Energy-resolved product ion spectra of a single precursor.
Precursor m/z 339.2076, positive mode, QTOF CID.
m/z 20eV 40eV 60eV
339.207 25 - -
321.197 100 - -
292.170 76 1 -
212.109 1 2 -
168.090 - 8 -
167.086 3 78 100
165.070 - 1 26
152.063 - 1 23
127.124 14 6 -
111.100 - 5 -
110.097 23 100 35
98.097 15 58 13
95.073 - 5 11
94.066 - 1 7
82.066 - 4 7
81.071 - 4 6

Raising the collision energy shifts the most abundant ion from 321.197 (C21H25N2O+) to 167.086 (C13H11+).
1. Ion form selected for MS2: [M+H]+
2. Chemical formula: C21H26N2O2
3. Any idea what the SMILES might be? c1cc(CC(=O)NC(C)C2(O)CCNCC2)ccc1-c1ccccc1
